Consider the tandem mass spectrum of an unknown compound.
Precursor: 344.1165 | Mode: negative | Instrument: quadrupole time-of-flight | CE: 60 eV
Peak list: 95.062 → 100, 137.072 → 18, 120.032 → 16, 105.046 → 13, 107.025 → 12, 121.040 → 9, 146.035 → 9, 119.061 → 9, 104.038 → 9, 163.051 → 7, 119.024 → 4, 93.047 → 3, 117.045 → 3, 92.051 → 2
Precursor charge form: [M-H]-. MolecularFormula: C18H20ClN3O2. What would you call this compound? N-[3-(3-chlorophenyl)cyclobutyl]-4-acetamido-2-methyl-1H-pyrrole-3-carboxamide. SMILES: C(C)(=O)Nc1c[nH]c(C)c1C(=O)NC1CC(c2cccc(Cl)c2)C1.
